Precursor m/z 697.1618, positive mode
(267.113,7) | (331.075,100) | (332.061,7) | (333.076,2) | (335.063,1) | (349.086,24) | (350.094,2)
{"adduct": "[2M+H]+", "formula": "C16H16N2O5S", "smiles": "c1cc(NS(=O)(=O)c2ccc(C(=O)O)c(C)c2)c(C)cc1C(N)=O", "instrument": "Bruker timsTOF Pro 2", "collision_energy": "40 eV", "ccs": "245.8"}
